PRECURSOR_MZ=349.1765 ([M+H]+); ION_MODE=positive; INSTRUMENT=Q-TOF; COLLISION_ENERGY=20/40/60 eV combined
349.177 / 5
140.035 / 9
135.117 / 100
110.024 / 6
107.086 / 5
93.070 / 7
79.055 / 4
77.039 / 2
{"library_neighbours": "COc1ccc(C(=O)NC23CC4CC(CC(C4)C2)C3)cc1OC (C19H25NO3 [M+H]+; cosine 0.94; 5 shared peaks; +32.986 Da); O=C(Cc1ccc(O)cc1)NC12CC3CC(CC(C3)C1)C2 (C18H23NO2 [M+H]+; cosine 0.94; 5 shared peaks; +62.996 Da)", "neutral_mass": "348.1685", "candidate_formulas": "C17H30FO2PS (+1.2 ppm), C18H24N2O5 (+2.0 ppm), C15H25F5O3 (-9.1 ppm); 54 CHNOPSFCl formulas within 10 ppm", "formula": "C18H24N2O5", "fragments": "140.035 C6H6NO3+, 135.117 C10H15+, 110.024 C5H4NO2+, 107.086 C8H11+, 93.070 C7H9+", "groups": "ester, amide, methoxy", "smiles": "COC(=O)c1ncoc1COCC(=O)NC12CC3CC(CC(C3)C1)C2", "name": "methyl 5-({[(adamantan-1-yl)carbamoyl]methoxy}methyl)-1,3-oxazole-4-carboxylate"}
